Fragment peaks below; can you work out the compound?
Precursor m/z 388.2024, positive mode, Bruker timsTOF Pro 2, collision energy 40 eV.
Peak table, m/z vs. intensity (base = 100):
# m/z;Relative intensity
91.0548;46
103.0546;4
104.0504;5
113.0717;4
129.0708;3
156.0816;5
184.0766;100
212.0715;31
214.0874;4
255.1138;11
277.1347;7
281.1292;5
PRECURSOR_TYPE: [M+H]+
Predicted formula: C24H25N3O2
Proposed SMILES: O=C(c1nc(-c2ccccc2)oc1C1CC1)N1CCN(Cc2ccccc2)CC1
